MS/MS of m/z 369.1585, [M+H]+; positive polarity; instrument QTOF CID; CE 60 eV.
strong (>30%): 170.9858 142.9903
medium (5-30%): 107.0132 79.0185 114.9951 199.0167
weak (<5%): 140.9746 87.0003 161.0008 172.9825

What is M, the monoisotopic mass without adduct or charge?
368.1503
State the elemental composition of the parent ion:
C18H26ClN2O4+
Write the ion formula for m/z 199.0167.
C9H8ClO3+
Provide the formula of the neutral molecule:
C18H25ClN2O4
Unsaturation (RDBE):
7
Give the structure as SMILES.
c1c(C(=O)N2CCC(C)(C(N)=O)C2)cc(OCC)c(OCCC)c1Cl
